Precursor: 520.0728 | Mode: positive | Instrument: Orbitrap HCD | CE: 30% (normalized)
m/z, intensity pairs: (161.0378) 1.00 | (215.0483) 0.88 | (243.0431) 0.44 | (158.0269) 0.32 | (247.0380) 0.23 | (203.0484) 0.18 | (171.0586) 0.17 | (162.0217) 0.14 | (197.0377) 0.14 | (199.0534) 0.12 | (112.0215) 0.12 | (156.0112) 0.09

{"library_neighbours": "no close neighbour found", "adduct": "[M+H]+", "neutral_mass": "519.0665", "formula": "C16H21N7O7S3", "class": "Beta lactams", "groups": "carboxylic acid, amide, lactam, methoxy, primary amine, thioether", "smiles": "COC1(NC(=O)CSCC(N)C(=O)O)C(=O)N2C(C(=O)O)=C(CSc3nnnn3C)CSC21", "name": "Cefminox"}
